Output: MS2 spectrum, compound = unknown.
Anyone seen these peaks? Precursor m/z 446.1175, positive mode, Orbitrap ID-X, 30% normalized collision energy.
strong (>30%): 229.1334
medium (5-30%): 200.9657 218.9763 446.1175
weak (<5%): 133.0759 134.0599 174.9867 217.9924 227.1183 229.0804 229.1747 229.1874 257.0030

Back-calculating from [M+H]+, 446.1175 - 1.0073 yields a neutral mass of 445.1102 Da.
Elemental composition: C20H24BrN5O2, -2.5 ppm, RDBE 11.
Main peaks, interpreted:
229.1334 C14H17N2O+, loss of C6H8BrN3O
200.9657 C6H6BrN2O+, loss of C14H19N3O
Fragment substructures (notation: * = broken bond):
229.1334 *N=C(C)c1ccc(NC(=O)C2CCCC2)cc1
200.9657 *C(=O)c1nn(C)c(C)c1Br
Which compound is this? N-(4-{N-[(4-bromo-1,5-dimethyl-1H-pyrazol-3-yl)carbonyl]ethanehydrazonoyl}phenyl)cyclopentanecarboxamide, C20H24BrN5O2, SMILES CC(=NNC(=O)c1nn(C)c(C)c1Br)c1ccc(NC(=O)C2CCCC2)cc1.
